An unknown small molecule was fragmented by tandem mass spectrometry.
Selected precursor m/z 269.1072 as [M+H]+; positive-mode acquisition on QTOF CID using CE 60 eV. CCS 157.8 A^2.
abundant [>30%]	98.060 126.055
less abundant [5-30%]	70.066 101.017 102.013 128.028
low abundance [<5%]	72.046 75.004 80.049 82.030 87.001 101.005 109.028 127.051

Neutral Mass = 268.0994
Fragments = 128.028 C4H6N3S+; 126.055 C6H8NO2+; 102.013 C2H4N3S+; 98.060 C5H8NO+; 70.066 C4H8N+
Diagnostic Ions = 70.066 = pyrrolinium (proline/pyrrolidine immonium)
Formula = C11H16N4O2S
Smiles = N1(CCSc2nncn2C(C)C)C(=O)CCC1=O
Name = 1-(2-{[4-(propan-2-yl)-4H-1,2,4-triazol-3-yl]sulfanyl}ethyl)pyrrolidine-2,5-dione
